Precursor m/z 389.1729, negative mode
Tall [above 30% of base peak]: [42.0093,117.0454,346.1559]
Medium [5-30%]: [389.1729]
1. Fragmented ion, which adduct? [M-H]-
2. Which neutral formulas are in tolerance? C21H22N6O2 (-0.6 ppm), C14H27F4N4O2P (-1.5 ppm), C18H28F6S (-3.6 ppm); 58 CHNOPSFCl formulas within 5 ppm
3. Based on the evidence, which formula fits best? C21H22N6O2
4. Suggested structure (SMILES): O=C(NCc1nnnn1-c1ccccc1)C1CCCCN1C(=O)c1ccccc1
5. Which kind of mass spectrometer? Orbitrap ID-X
6. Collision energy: NCE 20%
